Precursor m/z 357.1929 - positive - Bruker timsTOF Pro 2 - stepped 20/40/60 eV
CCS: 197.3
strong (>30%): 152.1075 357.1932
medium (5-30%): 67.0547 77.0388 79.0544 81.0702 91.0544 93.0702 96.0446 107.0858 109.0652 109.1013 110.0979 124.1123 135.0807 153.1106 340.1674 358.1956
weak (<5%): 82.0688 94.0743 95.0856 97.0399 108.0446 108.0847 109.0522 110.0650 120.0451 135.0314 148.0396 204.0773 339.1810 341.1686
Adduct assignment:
[M+H]+
Anyone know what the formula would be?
C19H24N4O3
Structural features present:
amide, secondary amine, benzene ring, piperidine, pyrrolidine
Compound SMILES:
Cc1noc(COc2ccc(NC(=O)CC3CC4CCC(C3)N4)cc2)n1
